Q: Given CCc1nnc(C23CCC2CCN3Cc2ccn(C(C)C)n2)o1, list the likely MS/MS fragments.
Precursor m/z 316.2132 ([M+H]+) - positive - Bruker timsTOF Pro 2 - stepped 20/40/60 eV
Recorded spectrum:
m/z	Intensität	Zuordnung
218.166	100	C13H20N3+
123.092	95	C7H11N2+
81.045	84	C4H5N2+
316.214	38	C17H26N5O+
243.161	6
204.150	6	C12H18N3+
260.188	3	C14H22N5+
221.140	2
